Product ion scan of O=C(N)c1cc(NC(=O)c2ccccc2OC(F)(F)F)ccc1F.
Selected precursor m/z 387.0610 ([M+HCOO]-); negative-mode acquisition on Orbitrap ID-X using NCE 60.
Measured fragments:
MAJOR: m/z 84.9901 [CF3O-]
MODERATE: m/z 41.9981 [CNO-]
MINOR: m/z 44.9977
